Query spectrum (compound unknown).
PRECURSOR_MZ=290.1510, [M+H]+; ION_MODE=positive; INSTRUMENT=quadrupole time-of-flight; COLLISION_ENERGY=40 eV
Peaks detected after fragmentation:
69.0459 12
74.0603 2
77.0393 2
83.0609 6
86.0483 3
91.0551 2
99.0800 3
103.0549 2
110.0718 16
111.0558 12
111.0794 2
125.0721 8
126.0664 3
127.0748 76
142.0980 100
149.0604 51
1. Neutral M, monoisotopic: 289.1426
2. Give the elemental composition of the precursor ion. C15H20N3O3+
3. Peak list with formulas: 149.0604 C9H9O2+; 142.0980 C6H12N3O+; 125.0721 C6H9N2O+; 111.0558 C5H7N2O+; 110.0718 C5H8N3+
4. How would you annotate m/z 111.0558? C5H7N2O+
5. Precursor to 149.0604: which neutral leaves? C6H11N3O
6. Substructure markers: 91.0551 = benzyl/tropylium
7. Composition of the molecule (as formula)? C15H19N3O3
8. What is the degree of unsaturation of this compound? 8
9. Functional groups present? amide, phenol, methoxy, benzene ring, pyrazole
10. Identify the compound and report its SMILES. CCc1ccc(C(=O)Nc2c(C)nn(C)c2OC)c(O)c1
